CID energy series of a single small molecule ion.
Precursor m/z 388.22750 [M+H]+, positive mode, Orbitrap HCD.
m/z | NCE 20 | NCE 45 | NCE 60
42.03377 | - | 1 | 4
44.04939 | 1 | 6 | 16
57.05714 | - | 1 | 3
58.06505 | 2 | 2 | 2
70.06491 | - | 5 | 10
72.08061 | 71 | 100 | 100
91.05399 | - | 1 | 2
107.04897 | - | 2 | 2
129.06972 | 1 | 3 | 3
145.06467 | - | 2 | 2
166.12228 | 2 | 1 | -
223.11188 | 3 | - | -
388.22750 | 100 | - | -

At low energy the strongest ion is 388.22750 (C26H30NO2+), but at high energy 72.08061 (C4H10N+) outgrows it.
Question: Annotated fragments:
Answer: 72.08061 C4H10N+, 44.04939 C2H6N+
Question: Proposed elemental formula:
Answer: C26H29NO2
Question: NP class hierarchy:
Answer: Shikimates and Phenylpropanoids; Flavonoids
Question: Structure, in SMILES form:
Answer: C(CN(C)C)Oc1ccc(C(=C(CC)c2ccccc2)c2ccc(O)cc2)cc1
Question: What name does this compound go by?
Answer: 4-Hydroxytamoxifen
